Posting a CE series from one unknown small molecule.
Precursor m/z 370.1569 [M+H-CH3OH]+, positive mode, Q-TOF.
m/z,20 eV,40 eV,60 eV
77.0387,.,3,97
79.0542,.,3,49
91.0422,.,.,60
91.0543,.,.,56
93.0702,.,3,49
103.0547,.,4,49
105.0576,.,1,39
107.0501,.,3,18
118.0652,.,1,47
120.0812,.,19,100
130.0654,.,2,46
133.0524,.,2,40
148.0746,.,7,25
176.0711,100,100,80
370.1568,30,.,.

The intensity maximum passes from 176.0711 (C10H10NO2+) at low energy to 120.0812 (C8H10N+) at high energy.
Q: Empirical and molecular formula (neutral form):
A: C21H24FN3O4
Q: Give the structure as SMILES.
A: CCCc1c(C(=O)Nc2ccc(F)c(N3CCCC3=O)c2)[nH]c(C)c1C(=O)OC
Q: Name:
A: methyl 5-{[4-fluoro-3-(2-oxopyrrolidin-1-yl)phenyl]carbamoyl}-2-methyl-4-propyl-1H-pyrrole-3-carboxylate
